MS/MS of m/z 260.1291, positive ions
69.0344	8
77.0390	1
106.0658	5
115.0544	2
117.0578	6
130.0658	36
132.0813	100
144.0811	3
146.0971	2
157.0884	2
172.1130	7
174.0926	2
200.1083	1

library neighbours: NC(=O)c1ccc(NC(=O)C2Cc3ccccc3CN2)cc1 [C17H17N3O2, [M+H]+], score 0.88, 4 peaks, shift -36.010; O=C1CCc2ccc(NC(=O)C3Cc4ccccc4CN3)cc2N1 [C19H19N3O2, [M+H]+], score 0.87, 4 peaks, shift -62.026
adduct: [M+H]+
formula: C15H17NO3
fragments: 132.0813 C9H10N+, 130.0658 C9H8N+, 69.0344 C4H5O+
name: 2-(1-cyclopropanecarbonyl-1,2,3,4-tetrahydroquinolin-4-yl)acetic acid
smiles: C1CC1C(=O)N1CCC(CC(=O)O)c2ccccc21
instrument: Bruker timsTOF Pro 2
collision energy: 40 eV
